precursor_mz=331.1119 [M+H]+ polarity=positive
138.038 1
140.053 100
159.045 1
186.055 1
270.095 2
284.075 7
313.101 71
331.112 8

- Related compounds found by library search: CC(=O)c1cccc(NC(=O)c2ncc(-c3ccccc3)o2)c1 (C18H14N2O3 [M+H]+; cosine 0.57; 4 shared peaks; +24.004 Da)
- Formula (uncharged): C17H18N2O3S
- Identify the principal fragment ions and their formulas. 313.101 C17H17N2O2S+, 284.075 C16H14NO2S+, 140.053 C7H10NS+
- Propose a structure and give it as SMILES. CC(C)c1csc(CNC(=O)c2oc3ccccc3c2CO)n1
- MS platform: Bruker timsTOF Pro 2
- CE: 20 eV
- Collision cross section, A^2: 180.5
